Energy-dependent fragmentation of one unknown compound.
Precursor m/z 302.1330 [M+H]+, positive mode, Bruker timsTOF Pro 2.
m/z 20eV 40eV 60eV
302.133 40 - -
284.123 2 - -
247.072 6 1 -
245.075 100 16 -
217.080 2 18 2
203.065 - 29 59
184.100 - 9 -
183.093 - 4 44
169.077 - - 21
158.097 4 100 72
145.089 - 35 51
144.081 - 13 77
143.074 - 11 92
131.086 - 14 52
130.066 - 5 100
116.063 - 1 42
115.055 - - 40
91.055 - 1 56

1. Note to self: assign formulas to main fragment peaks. 245.075 C13H13N2OS+, 217.080 C12H13N2S+, 203.065 C11H11N2S+, 169.077 C11H9N2+, 91.055 C7H7+
2. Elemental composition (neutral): C16H19N3OS
3. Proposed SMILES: c1c(C)cc(C)cc1-n1ccnc1SCC(=O)NC1CC1
4. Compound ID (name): N-cyclopropyl-2-{[1-(3,5-dimethylphenyl)-1H-imidazol-2-yl]sulfanyl}acetamide
